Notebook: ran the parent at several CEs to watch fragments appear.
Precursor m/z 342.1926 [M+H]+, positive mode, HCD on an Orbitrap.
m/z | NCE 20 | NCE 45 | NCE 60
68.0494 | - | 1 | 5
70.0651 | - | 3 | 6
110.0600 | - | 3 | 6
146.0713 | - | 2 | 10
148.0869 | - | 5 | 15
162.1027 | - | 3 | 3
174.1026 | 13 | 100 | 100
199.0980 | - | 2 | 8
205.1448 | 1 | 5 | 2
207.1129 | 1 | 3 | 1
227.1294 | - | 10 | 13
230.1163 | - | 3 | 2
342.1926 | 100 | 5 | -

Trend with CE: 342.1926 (C18H24N5O2+) dominant early, 174.1026 (C10H12N3+) dominant late.
Give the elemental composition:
C18H23N5O2
Report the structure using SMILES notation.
Cc1noc(C)c1CC(=O)N(C)C1CN(c2cc3c(nn2)CCC3)C1
